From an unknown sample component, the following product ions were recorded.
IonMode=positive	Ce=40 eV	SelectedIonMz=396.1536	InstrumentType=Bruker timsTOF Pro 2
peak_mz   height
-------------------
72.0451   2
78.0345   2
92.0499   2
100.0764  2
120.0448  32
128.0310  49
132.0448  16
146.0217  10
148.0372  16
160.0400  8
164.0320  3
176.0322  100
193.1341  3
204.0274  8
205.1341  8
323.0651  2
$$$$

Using [M+H]+, the arithmetic 396.1536 - 1.0073 gives 395.1463 Da for M.
Mass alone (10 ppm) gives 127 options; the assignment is C19H20F3N3O3, error +1.6 ppm, RDBE 10.
Observed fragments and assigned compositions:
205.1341 C12H17N2O+, loss of C7H4F3NO2
176.0322 C7H5F3NO+, loss of C12H16N2O2
148.0372 C6H5F3N+, loss of C13H16N2O3
146.0217 C6H3F3N+, loss of C13H18N2O3
132.0448 C8H6NO+, loss of C11H15F3N2O2
128.0310 C6H4F2N+, loss of C13H17FN2O3
120.0448 C7H6NO+, loss of C12H15F3N2O2
Q: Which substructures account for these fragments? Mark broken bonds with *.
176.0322 *COc1cccc(C(F)(F)F)n1
148.0372 *c1cccc(C(F)(F)F)n1
146.0217 *c1cccc(C(F)(F)F)n1
132.0448 *CC(=O)Nc1ccc(*)cc1
Result: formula C19H20F3N3O3, SMILES CCN(CC)C(=O)c1ccc(NC(=O)COc2cccc(C(F)(F)F)n2)cc1
